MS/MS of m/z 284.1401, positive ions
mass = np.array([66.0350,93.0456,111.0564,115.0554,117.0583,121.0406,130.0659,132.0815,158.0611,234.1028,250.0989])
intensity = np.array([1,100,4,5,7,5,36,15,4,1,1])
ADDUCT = [M+H]+
FORMULA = C16H17N3O2
FRAGMENTS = 132.0815 C9H10N+, 130.0659 C9H8N+, 121.0406 C6H5N2O+, 117.0583 C8H7N+, 93.0456 C5H5N2+
GROUPS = amide, methoxy, benzene ring
SMILES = COC1Cc2ccccc2N(C(=O)c2cnc(C)cn2)C1
NAME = 3-methoxy-1-(5-methylpyrazine-2-carbonyl)-1,2,3,4-tetrahydroquinoline
INSTRUMENT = Bruker timsTOF Pro 2
COLLISION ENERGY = 40 eV
CCS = 160.8
